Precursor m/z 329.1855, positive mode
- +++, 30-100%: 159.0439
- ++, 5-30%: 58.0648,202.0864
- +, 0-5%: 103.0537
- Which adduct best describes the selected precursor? [M+H]+
- Which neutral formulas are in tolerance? C19H24N2O3 (-1.4 ppm), C14H27F3N2OS (-4.3 ppm), C16H25FN2O4 (-4.9 ppm); 19 CHNOPSFCl formulas within 5 ppm
- Identify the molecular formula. C19H24N2O3
- Any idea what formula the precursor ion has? C19H25N2O3+
- Degree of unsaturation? 9
- Which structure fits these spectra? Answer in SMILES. CCN1CCC2(CC1)OCCN2C(=O)c1oc2ccccc2c1C
- Give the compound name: (8-ethyl-1-oxa-4,8-diazaspiro[4.5]dec-4-yl)(3-methyl-1-benzofuran-2-yl)methanone
- MS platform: Orbitrap ID-X
- Collision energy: NCE 60
